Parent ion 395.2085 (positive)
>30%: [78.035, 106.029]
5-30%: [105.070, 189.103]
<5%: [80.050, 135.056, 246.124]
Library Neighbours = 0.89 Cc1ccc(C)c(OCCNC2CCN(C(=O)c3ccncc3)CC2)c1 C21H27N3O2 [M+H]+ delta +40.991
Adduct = [M+H]+
Neutral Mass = 394.2005
Formula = C22H26N4O3
Fragments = 189.103 C11H13N2O+; 106.029 C6H4NO+; 105.070 C8H9+; 78.035 C5H4N+
Rdbe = 12
Groups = amide, benzene ring, pyridine, piperidine
Smiles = O=C(CNC(=O)C1CCCN(C(=O)c2ccncc2)C1)NCCc1ccccc1
Instrument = Bruker timsTOF Pro 2
Collision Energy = 60 eV
Ccs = 189.6
